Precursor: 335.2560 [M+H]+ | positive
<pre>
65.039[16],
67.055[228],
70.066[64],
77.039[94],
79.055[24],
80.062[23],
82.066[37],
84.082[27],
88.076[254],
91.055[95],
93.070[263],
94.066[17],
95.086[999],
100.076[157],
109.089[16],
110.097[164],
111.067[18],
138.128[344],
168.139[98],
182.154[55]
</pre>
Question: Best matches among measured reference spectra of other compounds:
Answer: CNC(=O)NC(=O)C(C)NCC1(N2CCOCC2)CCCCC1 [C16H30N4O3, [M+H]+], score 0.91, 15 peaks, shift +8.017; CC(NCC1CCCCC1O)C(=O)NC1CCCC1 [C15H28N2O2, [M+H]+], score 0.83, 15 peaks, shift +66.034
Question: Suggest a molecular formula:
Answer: C17H30N6O
Question: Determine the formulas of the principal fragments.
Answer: 138.128 C9H16N+; 95.086 C7H11+; 93.070 C7H9+
Question: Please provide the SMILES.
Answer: CC(NCC1(N2CCOCC2)CCCCC1)c1nnnn1C1CC1
Question: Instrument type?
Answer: Bruker timsTOF Pro 2
Question: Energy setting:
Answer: 60 eV
Question: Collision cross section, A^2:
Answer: 179.4
